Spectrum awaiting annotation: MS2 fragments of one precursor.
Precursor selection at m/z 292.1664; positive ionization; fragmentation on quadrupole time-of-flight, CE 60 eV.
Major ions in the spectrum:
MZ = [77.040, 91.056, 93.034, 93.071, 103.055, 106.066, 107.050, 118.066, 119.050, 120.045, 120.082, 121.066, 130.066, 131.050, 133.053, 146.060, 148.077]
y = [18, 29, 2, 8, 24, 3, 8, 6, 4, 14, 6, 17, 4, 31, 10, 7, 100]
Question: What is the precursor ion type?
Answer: [M+H]+
Question: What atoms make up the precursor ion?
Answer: C15H22N3O3+
Question: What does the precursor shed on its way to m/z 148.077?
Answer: C6H12N2O2
Question: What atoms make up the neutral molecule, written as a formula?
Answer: C15H21N3O3
Question: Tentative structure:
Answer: CC(C)(CNC(=O)C1NCCOc2ccccc21)C(N)=O
